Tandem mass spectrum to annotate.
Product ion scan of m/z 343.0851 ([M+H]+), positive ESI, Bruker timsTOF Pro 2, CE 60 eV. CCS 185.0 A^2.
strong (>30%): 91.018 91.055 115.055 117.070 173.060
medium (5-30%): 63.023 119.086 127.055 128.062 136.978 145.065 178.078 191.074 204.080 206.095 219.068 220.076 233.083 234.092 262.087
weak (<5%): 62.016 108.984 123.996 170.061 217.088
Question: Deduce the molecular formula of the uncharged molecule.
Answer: C18H15ClN2O3
Question: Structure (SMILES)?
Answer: c1cc(C)c2oc(C(=O)Nc3cc(C(N)=O)ccc3Cl)c(C)c2c1
